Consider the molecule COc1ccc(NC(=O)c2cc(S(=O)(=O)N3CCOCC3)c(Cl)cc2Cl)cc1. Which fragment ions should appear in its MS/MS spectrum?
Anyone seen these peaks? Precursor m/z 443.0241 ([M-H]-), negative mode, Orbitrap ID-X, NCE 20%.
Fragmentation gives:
64.970 (0.12) [HO2S-] 144.961 (0.05) [C6H3Cl2-] 160.956 (0.02) 208.923 (0.24) [C6H3Cl2O2S-] 293.976 (1.00) [C10H10Cl2NO3S-] 337.966 (0.05) 443.024 (0.22) [C18H17Cl2N2O5S-]
